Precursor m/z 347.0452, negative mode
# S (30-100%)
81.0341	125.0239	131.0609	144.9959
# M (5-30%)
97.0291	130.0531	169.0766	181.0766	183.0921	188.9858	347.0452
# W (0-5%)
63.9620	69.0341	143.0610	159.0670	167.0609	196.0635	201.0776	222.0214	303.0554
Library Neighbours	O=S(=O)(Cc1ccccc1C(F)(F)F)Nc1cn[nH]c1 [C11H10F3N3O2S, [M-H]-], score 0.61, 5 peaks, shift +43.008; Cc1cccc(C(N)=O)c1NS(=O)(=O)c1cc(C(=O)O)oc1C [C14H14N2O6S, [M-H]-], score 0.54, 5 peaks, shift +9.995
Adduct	[M-H]-
Formula	C14H12N4O5S
Precursor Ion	C14H11N4O5S-
Smiles	Cc1oc(C(=O)O)cc1S(=O)(=O)Nc1ccccc1-n1ccnn1
Instrument	Orbitrap ID-X
Collision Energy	30% (normalized)
